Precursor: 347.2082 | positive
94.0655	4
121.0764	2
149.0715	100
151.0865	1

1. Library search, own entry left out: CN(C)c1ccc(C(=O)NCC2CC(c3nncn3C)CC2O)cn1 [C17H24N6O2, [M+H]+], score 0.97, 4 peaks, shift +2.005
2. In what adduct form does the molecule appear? [M+H]+
3. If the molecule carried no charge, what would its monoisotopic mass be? 346.2005
4. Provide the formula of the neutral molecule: C18H26N4O3
5. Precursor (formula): C18H27N4O3+
6. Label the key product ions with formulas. 149.0715 C8H9N2O+; 94.0655 C6H8N+
7. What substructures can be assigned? amide, pyridine, piperidine
8. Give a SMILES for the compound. CN(C)c1ccc(C(=O)N2CCC(C3CCC(C(N)=O)O3)CC2)cn1
9. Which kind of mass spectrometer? Bruker timsTOF Pro 2
10. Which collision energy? 40 eV
11. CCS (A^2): 181.1
